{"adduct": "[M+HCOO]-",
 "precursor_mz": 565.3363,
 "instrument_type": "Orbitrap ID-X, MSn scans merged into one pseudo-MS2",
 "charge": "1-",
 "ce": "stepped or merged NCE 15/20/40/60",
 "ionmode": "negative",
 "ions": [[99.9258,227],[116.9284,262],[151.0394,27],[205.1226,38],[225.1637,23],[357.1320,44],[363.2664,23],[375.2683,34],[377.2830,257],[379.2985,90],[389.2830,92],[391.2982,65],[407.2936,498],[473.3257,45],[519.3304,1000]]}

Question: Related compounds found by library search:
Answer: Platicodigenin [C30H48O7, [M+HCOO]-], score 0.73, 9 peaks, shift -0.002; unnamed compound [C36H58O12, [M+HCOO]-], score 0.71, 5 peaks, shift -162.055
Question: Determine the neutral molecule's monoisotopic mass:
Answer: 520.3400
Question: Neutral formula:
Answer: C30H48O7
Question: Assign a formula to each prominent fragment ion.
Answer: 519.3304 C30H47O7-, 407.2936 C28H39O2-, 377.2830 C27H37O-
Question: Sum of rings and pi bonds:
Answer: 7
Question: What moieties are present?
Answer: carboxylic acid, alcohol
Question: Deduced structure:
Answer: CC1(C)CCC2(C(=O)O)CCC3(C)C(=CCC4C5(C)CC(O)C(O)C(CO)(CO)C5CCC43C)C2C1O
Question: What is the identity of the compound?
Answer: Bellericagenin B
Question: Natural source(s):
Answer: Poraqueiba guianensis
